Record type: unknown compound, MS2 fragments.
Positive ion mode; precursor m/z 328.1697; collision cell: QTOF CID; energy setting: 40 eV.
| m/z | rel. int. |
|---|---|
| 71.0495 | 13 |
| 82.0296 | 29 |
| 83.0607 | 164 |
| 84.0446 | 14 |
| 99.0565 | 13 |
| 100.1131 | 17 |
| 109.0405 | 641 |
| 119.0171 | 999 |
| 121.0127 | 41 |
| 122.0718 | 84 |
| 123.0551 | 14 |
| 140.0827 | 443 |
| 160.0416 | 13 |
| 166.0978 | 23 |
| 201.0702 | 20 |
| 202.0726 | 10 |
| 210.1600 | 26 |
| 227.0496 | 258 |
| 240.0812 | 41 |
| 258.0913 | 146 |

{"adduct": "[M+H]+", "formula": "C15H25N3O3S", "smiles": "CCC(CC)N(C)C(=O)c1cnn(C2CCS(=O)(=O)C2)c1C", "name": "1-(1,1-dioxo-1lambda6-thiolan-3-yl)-N,5-dimethyl-N-(pentan-3-yl)-1H-pyrazole-4-carboxamide"}
